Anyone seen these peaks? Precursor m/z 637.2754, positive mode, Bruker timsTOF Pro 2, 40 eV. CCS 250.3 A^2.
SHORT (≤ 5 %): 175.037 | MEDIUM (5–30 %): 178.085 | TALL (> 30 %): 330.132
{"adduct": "[2M+Na]+", "formula": "C16H21NO5", "fragments": "330.132 C16H21NNaO5+, 178.085 C8H13NNaO2+, 175.037 C8H8NaO3+", "rdbe": "7", "smiles": "COc1ccc(C(=O)N(CCC(=O)O)C2CCOCC2)cc1"}
